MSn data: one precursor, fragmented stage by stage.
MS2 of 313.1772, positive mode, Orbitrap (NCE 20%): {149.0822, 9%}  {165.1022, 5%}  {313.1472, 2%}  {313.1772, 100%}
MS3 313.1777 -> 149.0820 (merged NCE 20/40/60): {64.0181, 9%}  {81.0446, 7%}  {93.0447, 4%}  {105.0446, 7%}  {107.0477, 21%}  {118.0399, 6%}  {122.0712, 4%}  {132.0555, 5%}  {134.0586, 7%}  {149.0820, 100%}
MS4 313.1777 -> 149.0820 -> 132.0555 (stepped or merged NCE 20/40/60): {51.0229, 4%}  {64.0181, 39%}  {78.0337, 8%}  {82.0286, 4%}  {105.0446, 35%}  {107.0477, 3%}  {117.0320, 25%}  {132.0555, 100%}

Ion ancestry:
C16H21N6O+ -(C9H12N2O)-> C7H9N4+ -(H3N)-> C7H6N3+
- Which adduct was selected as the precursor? [M+H]+
- Formula: C16H20N6O
- Structural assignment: C1(N(C)c2ncnc3[nH]ccc23)CN(C(=O)CC#N)CCC1C
- Best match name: Tofacitinib
